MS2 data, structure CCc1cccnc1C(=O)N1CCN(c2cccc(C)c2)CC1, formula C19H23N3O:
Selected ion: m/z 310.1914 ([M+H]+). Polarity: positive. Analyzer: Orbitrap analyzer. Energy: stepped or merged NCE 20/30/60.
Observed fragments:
79.0539 7
96.0441 8
106.0648 91
124.0755 9
133.0758 23
134.0963 3
177.1022 100
203.1179 8
267.1493 7
292.1810 2
310.1914 43
